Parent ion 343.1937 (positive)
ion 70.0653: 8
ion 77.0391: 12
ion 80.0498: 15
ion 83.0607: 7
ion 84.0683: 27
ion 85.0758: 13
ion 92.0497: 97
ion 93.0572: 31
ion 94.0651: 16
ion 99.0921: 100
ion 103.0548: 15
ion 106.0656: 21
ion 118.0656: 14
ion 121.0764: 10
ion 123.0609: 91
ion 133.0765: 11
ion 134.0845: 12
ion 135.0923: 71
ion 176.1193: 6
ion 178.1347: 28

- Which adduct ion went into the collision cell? [M+H]+
- Formulas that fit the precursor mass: C11H25ClF2N8 (+1.6 ppm), C19H23FN4O (+2.4 ppm), C11H22N10O3 (-3.5 ppm); 41 CHNOPSFCl formulas within 10 ppm
- What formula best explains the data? C19H23FN4O
- Which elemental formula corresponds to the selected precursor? C19H24FN4O+
- Major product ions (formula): 123.0609 C8H8F+, 106.0656 C7H8N+, 103.0548 C8H7+, 99.0921 C5H11N2+, 94.0651 C6H8N+, 92.0497 C6H6N+, 84.0683 C4H8N2+, 80.0498 C5H6N+
- Deduced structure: Cc1cc(CNC(=O)N2CCN(Cc3ccccn3)CC2)ccc1F
- Instrument: Bruker timsTOF Pro 2
- Energy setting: 60 eV
- Collision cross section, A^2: 170.6
